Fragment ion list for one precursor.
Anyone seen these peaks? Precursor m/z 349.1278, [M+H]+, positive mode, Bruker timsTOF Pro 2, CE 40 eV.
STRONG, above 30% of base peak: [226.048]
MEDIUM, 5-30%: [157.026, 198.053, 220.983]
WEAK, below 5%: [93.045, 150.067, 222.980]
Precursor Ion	C17H16F3N4O+
Formula	C17H15F3N4O
Rdbe	11
Smiles	CN(Cc1cnccn1)C(=O)c1cc2cc(C(F)(F)F)ccc2n1C
